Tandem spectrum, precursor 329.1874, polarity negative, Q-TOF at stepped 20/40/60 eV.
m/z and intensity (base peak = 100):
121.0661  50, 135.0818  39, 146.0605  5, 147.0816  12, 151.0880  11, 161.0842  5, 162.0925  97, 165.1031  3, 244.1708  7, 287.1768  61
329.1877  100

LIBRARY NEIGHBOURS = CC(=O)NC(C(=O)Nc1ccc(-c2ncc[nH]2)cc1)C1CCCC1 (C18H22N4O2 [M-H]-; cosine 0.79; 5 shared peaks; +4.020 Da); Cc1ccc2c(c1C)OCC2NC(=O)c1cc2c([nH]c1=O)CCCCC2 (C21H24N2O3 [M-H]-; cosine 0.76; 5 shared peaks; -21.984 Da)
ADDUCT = [M-H]-
CANDIDATE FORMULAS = C19H26N2O3 (+1.0 ppm), C15H30F3O2P (+3.4 ppm), C13H28F2N2O5 (-5.9 ppm); 26 CHNOPSFCl formulas within 10 ppm
FORMULA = C19H26N2O3
NEUTRAL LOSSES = C2H2O (ketene) to 287.1768
RDBE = 8
SMILES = CC(=O)NC1(C(=O)NC2COc3c2ccc(C)c3C)CCCCC1
